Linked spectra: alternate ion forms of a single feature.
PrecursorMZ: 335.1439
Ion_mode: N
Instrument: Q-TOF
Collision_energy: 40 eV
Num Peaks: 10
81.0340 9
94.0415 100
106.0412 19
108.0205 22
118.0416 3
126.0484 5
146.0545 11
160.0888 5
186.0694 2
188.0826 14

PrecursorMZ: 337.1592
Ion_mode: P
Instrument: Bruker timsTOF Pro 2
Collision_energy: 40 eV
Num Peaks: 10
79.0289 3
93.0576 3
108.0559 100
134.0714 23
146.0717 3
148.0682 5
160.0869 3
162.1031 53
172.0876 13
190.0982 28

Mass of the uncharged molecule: 336.1512 from 335.1439 as [M-H]-, 336.1519 from 337.1592 as [M+H]+.
1. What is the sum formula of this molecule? C15H18F2N6O
2. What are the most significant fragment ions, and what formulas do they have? from the [M+H]+ precursor, 190.0982 C10H12N3O+, 162.1031 C9H12N3+, 148.0682 C5H8F2N3+, 134.0714 C7H8N3+, 108.0559 C5H6N3+
3. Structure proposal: O=C(Nc1ccn(CC(F)F)n1)C1CCN(c2cnccn2)CC1
